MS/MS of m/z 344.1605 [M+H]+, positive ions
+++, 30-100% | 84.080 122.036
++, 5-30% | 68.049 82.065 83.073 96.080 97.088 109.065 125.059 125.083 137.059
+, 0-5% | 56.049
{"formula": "C18H21N3O4", "rdbe": "10", "smiles": "COc1ccccc1OCC(=O)N1CCCC(Oc2ncccn2)C1", "instrument": "Orbitrap ID-X", "collision_energy": "60% (normalized)"}
